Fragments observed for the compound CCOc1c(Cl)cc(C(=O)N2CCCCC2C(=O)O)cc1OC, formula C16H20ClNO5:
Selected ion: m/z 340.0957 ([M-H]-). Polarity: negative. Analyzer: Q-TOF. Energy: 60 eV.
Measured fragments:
above 30% of base peak at m/z 251.0344, 217.0735, 216.0658, 200.0716 [C12H10NO2-], 188.0366 [C10H6NO3-], 141.9829.
5-30% at m/z 202.0895 [C12H12NO2-], 189.0804 [C11H11NO2-], 188.0709, 174.0221 [C9H4NO3-], 160.0401 [C9H6NO2-], 159.0330 [C9H5NO2-], 146.0268 [C8H4NO2-], 144.0463 [C9H6NO-], 110.0605 [C6H8NO-].
below 5% at m/z 214.0498, 184.0784, 146.0192, 134.0365, 125.9895 [C6H3ClO-].
